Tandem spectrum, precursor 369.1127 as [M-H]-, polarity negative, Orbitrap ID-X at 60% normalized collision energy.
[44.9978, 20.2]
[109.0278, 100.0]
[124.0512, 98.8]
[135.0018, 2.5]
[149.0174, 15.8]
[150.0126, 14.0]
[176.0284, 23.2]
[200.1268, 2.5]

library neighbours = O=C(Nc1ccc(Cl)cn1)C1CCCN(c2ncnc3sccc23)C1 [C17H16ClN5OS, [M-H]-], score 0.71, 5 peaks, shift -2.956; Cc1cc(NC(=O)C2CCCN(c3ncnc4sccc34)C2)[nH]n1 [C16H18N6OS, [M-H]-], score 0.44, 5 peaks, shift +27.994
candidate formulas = C9H17ClF2N10O2 (+2.0 ppm), C17H18N6O2S (-3.3 ppm), C15H17F3N6S (+3.3 ppm); 62 CHNOPSFCl formulas within 5 ppm
formula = C17H18N6O2S
fragments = 176.0284 C8H6N3S-, 150.0126 C6H4N3S-, 149.0174 C7H5N2S-, 124.0512 C5H6N3O-
smiles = COc1cc(NC(=O)C2CCCN(c3ncnc4sccc34)C2)ncn1
